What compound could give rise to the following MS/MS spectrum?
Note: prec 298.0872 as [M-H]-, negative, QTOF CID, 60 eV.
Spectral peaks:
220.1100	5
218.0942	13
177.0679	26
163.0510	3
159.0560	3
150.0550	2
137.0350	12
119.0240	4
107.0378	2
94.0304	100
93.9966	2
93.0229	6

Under [M-H]-, neutral M equals 298.0872 + 1.0073 = 299.0945 Da.
Mass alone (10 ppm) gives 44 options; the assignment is C12H17N3O4S, error +1.7 ppm, RDBE 6.
Main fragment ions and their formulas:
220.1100 C11H14N3O2-, loss of CH2O2S
218.0942 C11H12N3O2-, loss of CH4O2S
177.0679 C9H9N2O2-, loss of C3H7NO2S
137.0350 C6H5N2O2-, loss of C6H11NO2S
119.0240 C6H3N2O-, loss of C6H13NO3S
94.0304 C5H4NO-, loss of C7H12N2O3S
93.0229 C5H3NO-, loss of C7H13N2O3S
Verdict: CS(=O)(=O)N1CCC(CNC(=O)c2ncccc2O)C1 (formula C12H17N3O4S).
